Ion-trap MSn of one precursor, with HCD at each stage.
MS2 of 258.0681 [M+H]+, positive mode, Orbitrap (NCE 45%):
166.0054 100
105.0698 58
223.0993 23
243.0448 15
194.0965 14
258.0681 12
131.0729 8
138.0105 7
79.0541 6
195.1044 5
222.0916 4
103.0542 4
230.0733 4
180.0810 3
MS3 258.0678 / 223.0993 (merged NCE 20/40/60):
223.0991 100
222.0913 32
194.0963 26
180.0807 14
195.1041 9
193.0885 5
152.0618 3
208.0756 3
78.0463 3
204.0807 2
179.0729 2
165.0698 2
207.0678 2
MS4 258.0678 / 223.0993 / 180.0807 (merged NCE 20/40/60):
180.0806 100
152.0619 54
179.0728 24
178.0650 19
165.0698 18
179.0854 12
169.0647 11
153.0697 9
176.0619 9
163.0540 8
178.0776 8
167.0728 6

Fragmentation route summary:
C15H13ClNO+, minus Cl gives C15H13NO+, minus C2H3O gives C13H10N+
- What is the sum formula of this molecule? C15H12ClNO
- Identify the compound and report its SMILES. Cc1ccc(C2=Nc3ccc(Cl)cc3OC2)cc1
